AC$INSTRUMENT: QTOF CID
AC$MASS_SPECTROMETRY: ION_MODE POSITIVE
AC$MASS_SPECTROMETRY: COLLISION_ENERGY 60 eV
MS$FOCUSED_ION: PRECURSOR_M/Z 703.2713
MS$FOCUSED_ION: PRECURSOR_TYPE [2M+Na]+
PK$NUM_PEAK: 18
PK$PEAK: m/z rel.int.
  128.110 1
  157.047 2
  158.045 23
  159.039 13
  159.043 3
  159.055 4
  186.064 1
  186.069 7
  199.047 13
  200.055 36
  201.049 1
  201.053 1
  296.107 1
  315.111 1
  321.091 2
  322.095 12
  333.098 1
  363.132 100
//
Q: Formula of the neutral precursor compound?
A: C19H20N2O4
Q: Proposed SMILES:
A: c1ccc(NC(=O)COc2ccc(CC=C)cc2OC)cc1C(N)=O
Q: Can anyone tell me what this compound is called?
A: 3-{2-[2-methoxy-4-(prop-2-en-1-yl)phenoxy]acetamido}benzamide
